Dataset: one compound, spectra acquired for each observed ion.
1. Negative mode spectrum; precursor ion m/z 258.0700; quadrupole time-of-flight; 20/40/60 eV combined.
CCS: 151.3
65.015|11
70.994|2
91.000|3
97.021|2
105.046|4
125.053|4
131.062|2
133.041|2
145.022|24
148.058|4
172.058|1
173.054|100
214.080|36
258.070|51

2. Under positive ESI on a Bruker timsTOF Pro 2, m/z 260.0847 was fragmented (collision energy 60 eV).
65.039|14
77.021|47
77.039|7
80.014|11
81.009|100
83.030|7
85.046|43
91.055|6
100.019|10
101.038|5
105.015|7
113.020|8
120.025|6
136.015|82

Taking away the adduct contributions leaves 259.0773 from 258.0700 as [M-H]-; 259.0774 from 260.0847 as [M+H]+.
Which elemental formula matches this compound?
C10H11F2N3O3
Give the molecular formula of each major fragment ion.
from the [M-H]- precursor, 214.080 C9H10F2N3O-; 148.058 C6H8F2NO-; 65.015 C3HN2-
Assigned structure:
O=C(O)c1cc(NC(=O)C2(C(F)F)CCC2)n[nH]1
